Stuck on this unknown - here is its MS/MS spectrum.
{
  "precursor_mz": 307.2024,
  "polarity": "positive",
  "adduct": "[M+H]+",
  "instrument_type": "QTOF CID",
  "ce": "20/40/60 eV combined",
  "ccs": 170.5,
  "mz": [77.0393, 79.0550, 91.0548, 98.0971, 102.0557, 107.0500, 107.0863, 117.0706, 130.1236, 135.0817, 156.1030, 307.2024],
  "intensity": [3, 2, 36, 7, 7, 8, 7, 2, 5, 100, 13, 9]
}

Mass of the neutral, [M+H]+ basis: 307.2024 - 1.0073 = 306.1951 Da
10 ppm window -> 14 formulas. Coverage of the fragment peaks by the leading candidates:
C17H26N2O3 +2.6 ppm, 100%
C15H23FN6 -5.6 ppm, 30%
C11H27N6O2P +5.9 ppm, 22%
C10H23FN8O2 +7.6 ppm, 22%
Assigning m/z 135.0817 as C9H11O+ works for C17H26N2O3; the same peak has no subformula in C15H23FN6.
With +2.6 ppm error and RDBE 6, C17H26N2O3 fits the fragments better than the alternatives.
Given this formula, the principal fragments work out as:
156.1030 C8H14NO2+, loss of C9H13NO
135.0817 C9H11O+, loss of C8H16N2O2
107.0500 C7H7O+, loss of C10H20N2O2
98.0971 C6H12N+, loss of C11H15NO3
91.0548 C7H7+, loss of C10H20N2O3; benzyl/tropylium
Fragment-to-structure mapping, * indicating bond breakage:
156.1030 *C(=O)N1CCCC(OC)CC1
135.0817 *Cc1ccccc1OCC
98.0971 *C1CCCN(*)CC1
91.0548 *Cc1ccccc1*
Structure: CCOc1ccccc1CNC(=O)N1CCCC(OC)CC1 (C17H26N2O3).
